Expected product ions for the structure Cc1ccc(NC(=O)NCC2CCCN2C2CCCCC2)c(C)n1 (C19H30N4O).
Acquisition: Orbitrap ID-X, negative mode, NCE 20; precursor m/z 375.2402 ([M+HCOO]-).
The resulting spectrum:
High, 30-100%:
44.9977; 329.2345 [C19H29N4O-]
Mid, 5-30%:
121.0766 [C7H9N2-]
